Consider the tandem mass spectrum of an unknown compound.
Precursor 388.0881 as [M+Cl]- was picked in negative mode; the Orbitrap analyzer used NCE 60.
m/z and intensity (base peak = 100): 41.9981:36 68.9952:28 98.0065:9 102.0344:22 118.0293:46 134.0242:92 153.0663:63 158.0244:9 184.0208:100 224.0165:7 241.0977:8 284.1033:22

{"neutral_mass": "353.1187", "precursor_ion": "C16H17ClF2N3O4-", "fragments": "284.1033 C15H14N3O3-; 241.0977 C14H13N2O2-; 158.0244 C9H4NO2-; 153.0663 C7H9N2O2-; 134.0242 C7H4NO2-; 118.0293 C7H4NO-; 102.0344 C7H4N-; 41.9981 CNO-", "diagnostic_ions": "41.9981 = cyanate", "formula": "C16H17F2N3O4", "rdbe": "9", "groups": "amide; lactam; benzene ring", "smiles": "NC(=O)C1(NC(=O)CN2C(=O)C(F)(F)Oc3ccccc32)CCCC1"}
